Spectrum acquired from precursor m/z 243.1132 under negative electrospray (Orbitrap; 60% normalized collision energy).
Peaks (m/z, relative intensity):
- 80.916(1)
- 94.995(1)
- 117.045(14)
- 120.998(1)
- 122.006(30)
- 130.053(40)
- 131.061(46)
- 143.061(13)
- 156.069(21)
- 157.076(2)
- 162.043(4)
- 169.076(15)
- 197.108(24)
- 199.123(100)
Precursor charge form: [M-H]-
Peak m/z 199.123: C13H15N2-
Losses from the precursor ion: CO2 (carbon dioxide) to 199.123
Elemental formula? C14H16N2O2
IHD? 8
What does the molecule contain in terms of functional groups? carboxylic acid, benzene ring, imidazole
Best-matching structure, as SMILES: O=C(O)C1CCCCC1c1nc2ccccc2[nH]1
